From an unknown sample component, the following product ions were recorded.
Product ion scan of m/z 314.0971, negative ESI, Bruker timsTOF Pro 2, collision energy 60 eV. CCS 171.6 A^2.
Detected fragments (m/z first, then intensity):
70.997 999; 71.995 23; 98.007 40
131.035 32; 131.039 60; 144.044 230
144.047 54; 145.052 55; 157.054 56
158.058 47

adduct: [M-H]-
formula: C16H17N3O2S
smiles: COc1cccc2[nH]cc(CCNC(=O)c3scnc3C)c12
